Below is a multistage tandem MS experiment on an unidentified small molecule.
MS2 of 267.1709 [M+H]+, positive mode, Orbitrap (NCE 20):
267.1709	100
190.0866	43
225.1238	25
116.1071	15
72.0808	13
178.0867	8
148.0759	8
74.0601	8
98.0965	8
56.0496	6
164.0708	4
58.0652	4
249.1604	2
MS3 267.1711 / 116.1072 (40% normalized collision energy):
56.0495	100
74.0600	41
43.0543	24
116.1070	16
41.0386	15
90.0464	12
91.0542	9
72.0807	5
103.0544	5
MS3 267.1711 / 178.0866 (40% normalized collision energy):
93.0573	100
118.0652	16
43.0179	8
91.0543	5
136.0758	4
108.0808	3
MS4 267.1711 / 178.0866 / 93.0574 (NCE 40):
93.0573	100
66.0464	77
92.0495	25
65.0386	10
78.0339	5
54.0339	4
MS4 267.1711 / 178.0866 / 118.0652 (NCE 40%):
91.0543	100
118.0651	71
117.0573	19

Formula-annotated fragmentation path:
C14H23N2O3+, minus C8H9NO2 gives C6H14NO+
C14H23N2O3+, minus C4H11NO gives C10H12NO2+, minus C4H5O2 gives C6H7N+
C14H23N2O3+, minus C4H11NO gives C10H12NO2+, minus C2H4O2 gives C8H8N+
- Suggest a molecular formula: C14H22N2O3
- Structure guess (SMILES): CC(=O)Nc1ccc(OCC(O)CNC(C)C)cc1
- Record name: practolol
